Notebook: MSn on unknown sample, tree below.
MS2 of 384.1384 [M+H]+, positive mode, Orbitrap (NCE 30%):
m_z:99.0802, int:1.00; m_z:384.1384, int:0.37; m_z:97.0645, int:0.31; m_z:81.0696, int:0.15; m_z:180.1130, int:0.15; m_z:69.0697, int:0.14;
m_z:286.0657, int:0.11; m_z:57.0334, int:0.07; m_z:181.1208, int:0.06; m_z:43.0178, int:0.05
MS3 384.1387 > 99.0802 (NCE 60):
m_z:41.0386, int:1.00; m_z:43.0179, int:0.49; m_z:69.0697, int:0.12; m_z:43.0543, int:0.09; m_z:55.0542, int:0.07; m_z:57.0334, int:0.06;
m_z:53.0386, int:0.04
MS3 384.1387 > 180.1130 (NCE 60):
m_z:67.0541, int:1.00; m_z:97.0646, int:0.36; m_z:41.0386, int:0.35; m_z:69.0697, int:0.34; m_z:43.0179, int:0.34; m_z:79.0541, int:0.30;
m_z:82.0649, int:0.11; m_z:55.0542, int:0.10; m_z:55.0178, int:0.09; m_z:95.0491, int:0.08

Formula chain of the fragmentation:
C17H23FN3O4S+ -(C11H12FN3O3S)-> C6H11O+
C17H23FN3O4S+ -(C8H9FO3S)-> C9H14N3O+
formula: C17H22FN3O4S
smiles: CCOc1ccc(S(=O)(=O)Nc2cnn(CC3CCOCC3)c2)cc1F
